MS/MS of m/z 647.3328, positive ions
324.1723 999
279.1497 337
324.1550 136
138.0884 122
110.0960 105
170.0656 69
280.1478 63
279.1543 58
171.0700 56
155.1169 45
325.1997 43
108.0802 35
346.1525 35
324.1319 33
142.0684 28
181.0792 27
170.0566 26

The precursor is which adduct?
[2M+H]+
Proposed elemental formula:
C19H21N3O2
Annotated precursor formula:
C38H43N6O4+
Q: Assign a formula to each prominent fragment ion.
324.1723 C19H22N3O2+; 279.1497 C18H19N2O+; 155.1169 C8H15N2O+; 110.0960 C7H12N+; 108.0802 C7H10N+
Functional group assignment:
amide; benzene ring; pyridine; pyrrolidine
Give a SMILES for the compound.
C(C(=O)N1CC2CCCC2(C(N)=O)C1)c1cccc2ncccc12
Which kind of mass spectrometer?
Bruker timsTOF Pro 2
Energy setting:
60 eV
Collision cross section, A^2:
253.0
